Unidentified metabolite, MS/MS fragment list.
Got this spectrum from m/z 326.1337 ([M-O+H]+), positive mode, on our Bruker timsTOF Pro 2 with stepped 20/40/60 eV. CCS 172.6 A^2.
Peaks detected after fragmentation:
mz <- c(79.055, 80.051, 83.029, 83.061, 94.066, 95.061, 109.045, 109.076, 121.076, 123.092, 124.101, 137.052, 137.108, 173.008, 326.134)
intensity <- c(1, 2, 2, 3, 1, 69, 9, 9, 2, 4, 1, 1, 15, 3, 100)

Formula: C15H20FN3O3S
Smiles: Cc1cccc(F)c1S(=O)(=O)NCC(CO)Cc1cnn(C)c1
